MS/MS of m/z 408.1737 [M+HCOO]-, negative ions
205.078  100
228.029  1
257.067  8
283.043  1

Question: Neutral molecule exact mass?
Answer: 363.1758
Question: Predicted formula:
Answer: C19H23F2N3O2
Question: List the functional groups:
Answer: urea; benzene ring; aryl fluoride
Question: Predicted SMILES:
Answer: CCc1noc(CC)c1CNC(=O)N(Cc1ccc(F)cc1F)C1CC1
Question: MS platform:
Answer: Bruker timsTOF Pro 2
Question: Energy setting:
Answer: 20 eV
Question: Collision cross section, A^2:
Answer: 194.6
